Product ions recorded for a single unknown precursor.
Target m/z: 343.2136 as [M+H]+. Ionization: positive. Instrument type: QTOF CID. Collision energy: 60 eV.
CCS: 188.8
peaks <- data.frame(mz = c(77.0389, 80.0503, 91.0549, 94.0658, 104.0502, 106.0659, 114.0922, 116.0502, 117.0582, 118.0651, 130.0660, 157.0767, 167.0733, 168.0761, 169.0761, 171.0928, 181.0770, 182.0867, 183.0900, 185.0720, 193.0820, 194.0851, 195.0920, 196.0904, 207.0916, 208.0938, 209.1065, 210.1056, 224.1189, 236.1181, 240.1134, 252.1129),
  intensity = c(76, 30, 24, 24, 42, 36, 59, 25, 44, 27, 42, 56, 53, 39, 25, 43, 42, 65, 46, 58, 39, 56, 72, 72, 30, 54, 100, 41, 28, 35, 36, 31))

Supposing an [M+H]+ ion, M works out to 343.2136 - 1.0073 = 342.2063 Da.
Considering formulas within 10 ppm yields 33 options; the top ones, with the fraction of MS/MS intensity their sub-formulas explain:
C19H26N4O2 +2.2 ppm, 87%
C12H23FN10O +6.7 ppm, 79%
C16H30N4O2S -7.7 ppm, 69%
C14H24F2N8 -8.4 ppm, 67%
C24H26N2 -9.6 ppm, 63%
Given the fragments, C19H26N4O2 is the most plausible formula (+2.2 ppm; RDBE 9).
Reading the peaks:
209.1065 C14H13N2+, loss of C5H14N2O2
195.0920 C13H11N2+, loss of C6H16N2O2
194.0851 C13H10N2+, loss of C6H17N2O2
185.0720 C11H9N2O+, loss of C8H18N2O
157.0767 C10H9N2+, loss of C9H18N2O2
114.0922 C6H12NO+, loss of C13H15N3O
77.0389 C6H5+, loss of C13H22N4O2; phenyl
Best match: C(C)NC(=O)c1cn(-c2ccccc2)nc1C1CCCN(CCO)C1 [C19H26N4O2]
